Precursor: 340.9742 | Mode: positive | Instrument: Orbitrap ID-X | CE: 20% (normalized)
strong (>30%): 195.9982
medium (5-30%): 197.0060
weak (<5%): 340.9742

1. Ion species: [M+H]+
2. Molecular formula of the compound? C14H10Cl2N2S2
3. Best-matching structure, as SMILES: Clc1ccc(SCC#CCSc2ccc(Cl)cn2)nc1
